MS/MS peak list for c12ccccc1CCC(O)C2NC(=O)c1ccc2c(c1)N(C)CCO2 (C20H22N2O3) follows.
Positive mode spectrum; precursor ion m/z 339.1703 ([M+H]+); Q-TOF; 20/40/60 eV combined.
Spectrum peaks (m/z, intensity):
Big peaks	148.0763, 176.0711, 193.0976
Mid-size peaks	120.0447, 120.0814, 128.0623, 129.0701, 133.0525, 150.0917
Small peaks	117.0699, 147.0795, 339.1701
